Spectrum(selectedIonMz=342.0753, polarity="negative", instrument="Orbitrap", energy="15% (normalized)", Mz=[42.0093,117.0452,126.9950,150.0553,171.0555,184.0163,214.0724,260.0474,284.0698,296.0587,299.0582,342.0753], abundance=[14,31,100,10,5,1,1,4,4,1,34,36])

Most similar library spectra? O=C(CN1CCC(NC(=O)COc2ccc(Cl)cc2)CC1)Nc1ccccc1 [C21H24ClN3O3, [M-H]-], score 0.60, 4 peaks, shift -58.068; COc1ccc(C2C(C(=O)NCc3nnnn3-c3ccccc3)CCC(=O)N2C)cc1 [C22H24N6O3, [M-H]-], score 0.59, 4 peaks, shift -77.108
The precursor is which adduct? [M-H]-
Formula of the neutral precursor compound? C16H14ClN5O2
Determine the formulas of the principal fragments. 126.9950 C6H4ClO-
Top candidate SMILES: O=C(COc1ccc(Cl)cc1)NCc1nnnn1-c1ccccc1
